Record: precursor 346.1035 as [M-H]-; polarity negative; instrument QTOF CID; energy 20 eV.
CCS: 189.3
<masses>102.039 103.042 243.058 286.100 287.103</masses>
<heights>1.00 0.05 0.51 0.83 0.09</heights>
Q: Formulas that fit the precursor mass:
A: C17H18FN3O2S (+1.2 ppm), C12H21F4N3S2 (-1.5 ppm), C13H27Cl2NO3S (+5.5 ppm), C11H19Cl2N9 (-9.4 ppm), C9H19F2N5O5S (+9.5 ppm); 78 CHNOPSFCl formulas within 10 ppm
Q: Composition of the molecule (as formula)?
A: C17H18FN3O2S
Q: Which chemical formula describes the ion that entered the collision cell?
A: C17H17FN3O2S-
Q: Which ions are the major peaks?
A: 286.100 C15H13FN3O2-; 243.058 C13H8FN2O2-; 102.039 C4H8NS-
Q: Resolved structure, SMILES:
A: c1(F)ccc(Oc2ccc(CNC(=O)N3CCSCC3)cn2)cc1
